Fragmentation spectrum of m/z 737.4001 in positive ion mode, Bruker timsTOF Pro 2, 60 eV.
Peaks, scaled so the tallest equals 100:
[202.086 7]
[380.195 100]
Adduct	[2M+Na]+
Formula	C20H27N3O3
Groups	amide; benzene ring; piperidine
Smiles	N(CC1CCN(C(=O)c2ccccc2N(C)C(=O)C2CC2)CC1)C(C)=O
